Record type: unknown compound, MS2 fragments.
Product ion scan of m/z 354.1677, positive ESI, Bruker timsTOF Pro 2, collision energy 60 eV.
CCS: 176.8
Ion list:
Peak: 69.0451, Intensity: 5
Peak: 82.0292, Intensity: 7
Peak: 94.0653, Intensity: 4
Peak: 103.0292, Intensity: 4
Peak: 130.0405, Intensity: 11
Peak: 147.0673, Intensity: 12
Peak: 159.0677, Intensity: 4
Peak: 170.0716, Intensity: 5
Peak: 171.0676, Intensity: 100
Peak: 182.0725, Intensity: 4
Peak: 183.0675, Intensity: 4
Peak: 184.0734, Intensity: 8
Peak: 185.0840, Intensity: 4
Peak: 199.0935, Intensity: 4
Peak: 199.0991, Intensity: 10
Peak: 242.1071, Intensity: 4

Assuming [M+H]+, what neutral mass results? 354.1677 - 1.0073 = 353.1604 Da.
Considering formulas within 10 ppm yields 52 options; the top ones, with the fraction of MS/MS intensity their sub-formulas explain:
C17H19N7O2 +1.1 ppm, 100%
C14H20FN7O3 -2.1 ppm, 98%
C15H24N5O3P -3.5 ppm, 100%
C22H21F2NO +3.7 ppm, 95%
C18H28NO2PS +7.3 ppm, 97%
Tied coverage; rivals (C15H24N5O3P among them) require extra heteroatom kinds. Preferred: C17H19N7O2, +1.1 ppm, RDBE 12.
Product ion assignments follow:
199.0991 C11H11N4+, loss of C6H9N3O2
183.0675 C10H7N4+, loss of C7H13N3O2
182.0725 C11H8N3+, loss of C6H12N4O2
171.0676 C9H7N4+, loss of C8H13N3O2
170.0716 C10H8N3+, loss of C7H12N4O2
159.0677 C8H7N4+, loss of C9H13N3O2
147.0673 C7H7N4+, loss of C10H13N3O2
130.0405 C7H4N3+, loss of C10H16N4O2
103.0292 C6H3N2+, loss of C11H17N5O2
Putative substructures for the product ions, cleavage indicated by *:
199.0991 *CCC(C*)Nc1ncc2cccnc2n1
159.0677 *C(*)Nc1ncc2cccnc2n1
147.0673 *Nc1ncc2cccnc2n1
130.0405 *c1ncc2cccnc2n1
Best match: Cn1c(N2CCC(Nc3ncc4cccnc4n3)C2)cc(=O)n(C)c1=O [C17H19N7O2]
A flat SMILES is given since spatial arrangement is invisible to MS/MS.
